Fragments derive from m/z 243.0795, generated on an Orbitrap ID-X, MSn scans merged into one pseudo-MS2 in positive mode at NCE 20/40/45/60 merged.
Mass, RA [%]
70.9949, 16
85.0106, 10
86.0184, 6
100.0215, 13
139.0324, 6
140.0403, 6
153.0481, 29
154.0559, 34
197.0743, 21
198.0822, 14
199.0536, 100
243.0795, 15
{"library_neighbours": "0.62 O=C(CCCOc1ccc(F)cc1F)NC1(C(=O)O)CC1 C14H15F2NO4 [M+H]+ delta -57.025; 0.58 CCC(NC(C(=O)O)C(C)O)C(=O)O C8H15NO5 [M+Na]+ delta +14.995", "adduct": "[M+H]+", "formula": "C10H14N2O3S", "neutral_losses": "CH2O2 (formic acid (or H2O + CO)) to 197.0743", "smiles": "OC(=O)Cc1sc(N2CCOCC2)nc1C"}
